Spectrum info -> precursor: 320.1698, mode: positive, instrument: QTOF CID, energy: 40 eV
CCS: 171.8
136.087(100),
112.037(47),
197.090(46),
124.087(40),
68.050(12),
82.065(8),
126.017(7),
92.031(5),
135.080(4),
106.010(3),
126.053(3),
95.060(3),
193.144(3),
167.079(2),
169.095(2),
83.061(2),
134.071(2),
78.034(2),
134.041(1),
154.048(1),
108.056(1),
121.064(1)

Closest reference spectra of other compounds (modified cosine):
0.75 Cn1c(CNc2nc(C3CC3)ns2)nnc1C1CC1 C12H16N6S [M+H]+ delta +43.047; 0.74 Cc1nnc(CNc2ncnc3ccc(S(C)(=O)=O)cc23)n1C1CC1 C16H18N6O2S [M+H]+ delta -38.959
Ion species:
[M+H]+
Empirical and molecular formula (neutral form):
C13H20F3N5O
Q: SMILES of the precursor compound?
CC(C(=O)NCC(F)(F)F)N(C)Cc1nnc(C2CC2)n1C
